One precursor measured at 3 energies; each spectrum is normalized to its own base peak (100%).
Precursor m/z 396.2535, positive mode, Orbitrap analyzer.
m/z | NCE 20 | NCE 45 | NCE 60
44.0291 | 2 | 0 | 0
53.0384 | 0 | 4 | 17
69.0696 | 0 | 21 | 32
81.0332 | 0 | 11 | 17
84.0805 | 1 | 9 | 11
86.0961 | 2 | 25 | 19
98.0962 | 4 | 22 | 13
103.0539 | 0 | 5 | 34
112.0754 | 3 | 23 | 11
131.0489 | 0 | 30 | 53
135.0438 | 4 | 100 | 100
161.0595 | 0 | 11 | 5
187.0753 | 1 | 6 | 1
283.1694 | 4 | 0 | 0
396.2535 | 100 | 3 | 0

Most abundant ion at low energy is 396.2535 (C25H34NO3+); at high energy it is 135.0438 (C8H7O2+).
- What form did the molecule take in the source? [M+H]+
- Assign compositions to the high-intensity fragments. 161.0595 C10H9O2+, 135.0438 C8H7O2+, 131.0489 C9H7O+, 112.0754 C6H10NO+, 103.0539 C8H7+, 98.0962 C6H12N+, 86.0961 C5H12N+, 84.0805 C5H10N+
- Give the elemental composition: C25H33NO3
- Chemical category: Benzodioxoles
- Enter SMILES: O=C(C=CC=CCCCCCCC=Cc1ccc2c(c1)OCO2)N1CCCCC1
- Name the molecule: Piperchabamide c
- In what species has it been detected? Piper retrofractum, Piper longum
